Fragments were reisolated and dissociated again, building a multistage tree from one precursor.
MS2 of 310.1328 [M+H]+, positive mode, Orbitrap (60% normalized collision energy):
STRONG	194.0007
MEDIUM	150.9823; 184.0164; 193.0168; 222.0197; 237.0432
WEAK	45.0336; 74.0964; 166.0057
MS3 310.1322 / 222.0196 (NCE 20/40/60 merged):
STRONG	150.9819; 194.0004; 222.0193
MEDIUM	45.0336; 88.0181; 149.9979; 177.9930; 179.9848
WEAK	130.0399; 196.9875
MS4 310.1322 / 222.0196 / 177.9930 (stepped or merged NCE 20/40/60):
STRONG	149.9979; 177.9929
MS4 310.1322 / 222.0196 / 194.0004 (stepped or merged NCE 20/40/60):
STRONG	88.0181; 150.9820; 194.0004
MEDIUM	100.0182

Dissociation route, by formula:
C15H21ClN3O2+, minus C5H14N gives C10H7ClN2O2+, minus C2H4O gives C8H3ClN2O+
C15H21ClN3O2+, minus C5H14N gives C10H7ClN2O2+, minus CH2N gives C9H5ClNO2+
FORMULA: C15H20ClN3O2
SMILES: CCN(CC)CCNC(=O)c1cc(C#N)c(Cl)cc1OC
